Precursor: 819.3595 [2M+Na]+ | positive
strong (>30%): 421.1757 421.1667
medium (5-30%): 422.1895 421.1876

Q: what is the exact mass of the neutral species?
398.1867
Write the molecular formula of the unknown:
C20H23FN6O2
Which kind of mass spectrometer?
Bruker timsTOF Pro 2
Energy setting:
40 eV
Collision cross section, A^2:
274.7
